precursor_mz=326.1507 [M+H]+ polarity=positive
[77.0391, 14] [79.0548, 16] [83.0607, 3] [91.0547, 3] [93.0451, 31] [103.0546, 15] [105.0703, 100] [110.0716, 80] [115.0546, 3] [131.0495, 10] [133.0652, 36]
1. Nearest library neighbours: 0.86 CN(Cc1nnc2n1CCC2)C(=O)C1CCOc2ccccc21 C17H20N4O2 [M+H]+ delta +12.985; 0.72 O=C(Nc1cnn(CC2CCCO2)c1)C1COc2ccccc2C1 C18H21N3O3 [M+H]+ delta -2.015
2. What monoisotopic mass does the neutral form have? 325.1426
3. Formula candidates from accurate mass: C18H19N3O3 (+2.4 ppm), C16H21F2N3S (+3.1 ppm), C12H21F2N3O5 (-4.6 ppm), C10H24ClN7OS (-5.3 ppm); 39 CHNOPSFCl formulas within 10 ppm
4. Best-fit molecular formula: C18H19N3O3
5. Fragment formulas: 133.0652 C9H9O+; 110.0716 C5H8N3+; 105.0703 C8H9+; 93.0451 C5H5N2+; 79.0548 C6H7+
6. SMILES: CC(=O)Nc1cccnc1NC(=O)CC1CCOc2ccccc21
7. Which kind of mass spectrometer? Bruker timsTOF Pro 2
8. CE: 60 eV
9. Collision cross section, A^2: 169.8
